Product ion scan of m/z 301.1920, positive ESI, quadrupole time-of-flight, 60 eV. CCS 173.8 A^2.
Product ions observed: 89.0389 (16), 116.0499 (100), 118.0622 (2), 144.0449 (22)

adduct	[M+H]+
formula	C18H24N2O2
smiles	CC(C)CC1(CO)CCCN1C(=O)c1ccc2cc[nH]c2c1
